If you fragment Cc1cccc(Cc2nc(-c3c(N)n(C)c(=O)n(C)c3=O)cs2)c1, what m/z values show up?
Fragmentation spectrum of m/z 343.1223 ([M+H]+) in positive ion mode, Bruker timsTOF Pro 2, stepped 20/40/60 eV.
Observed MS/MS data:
343.123 / 100.0 C17H19N4O2S+, 105.071 / 32.8 C8H9+, 212.049 / 16.1, 309.135 / 12.4, 195.088 / 11.4, 168.078 / 9.2, 134.019 / 8.5, 179.069 / 7.7, 127.033 / 7.7, 122.048 / 7.5 C6H6N2O+, 121.040 / 6.5 C6H5N2O+, 149.043 / 6.4, 111.056 / 5.3 C5H7N2O+, 110.007 / 4.6, 93.045 / 3.6 C5H5N2+, 178.062 / 3.1
